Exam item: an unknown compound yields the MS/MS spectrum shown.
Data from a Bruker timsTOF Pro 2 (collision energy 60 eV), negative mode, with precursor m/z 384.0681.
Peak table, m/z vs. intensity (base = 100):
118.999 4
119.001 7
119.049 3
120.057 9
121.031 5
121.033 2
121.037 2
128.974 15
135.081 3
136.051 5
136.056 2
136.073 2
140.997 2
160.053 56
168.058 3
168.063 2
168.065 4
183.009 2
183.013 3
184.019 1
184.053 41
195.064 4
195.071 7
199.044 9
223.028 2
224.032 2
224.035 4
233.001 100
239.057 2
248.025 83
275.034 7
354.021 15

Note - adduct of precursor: [M-H]-. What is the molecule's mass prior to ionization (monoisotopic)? 385.0751. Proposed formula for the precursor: C17H19ClNO5S-. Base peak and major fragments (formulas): 354.021 C15H13ClNO5S-; 199.044 C9H11O3S-; 160.053 C7H11ClNO-; 135.081 C9H11O-; 119.049 C8H7O-. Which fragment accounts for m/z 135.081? C9H11O-. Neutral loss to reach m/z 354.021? C2H6. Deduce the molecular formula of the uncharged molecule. C17H20ClNO5S. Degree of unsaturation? 8. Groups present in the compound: methoxy; aniline nitrogen; sulfonamide; benzene ring; aryl chloride. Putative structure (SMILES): CCc1cc(S(=O)(=O)Nc2cc(OC)c(Cl)cc2OC)ccc1OC.
